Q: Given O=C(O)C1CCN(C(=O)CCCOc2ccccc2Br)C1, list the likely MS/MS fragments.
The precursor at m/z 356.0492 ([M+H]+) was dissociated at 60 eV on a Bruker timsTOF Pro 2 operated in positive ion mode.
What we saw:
**intense (30-100%)** 184.096 [C9H14NO3+], 98.062 [C5H8NO+], 142.051 [C6H8NO3+], 78.035 [C5H4N+], 116.072 [C5H10NO2+]
**moderate (5-30%)** 70.067 [C4H8N+], 124.040 [C6H6NO2+], 114.056 [C5H8NO2+]
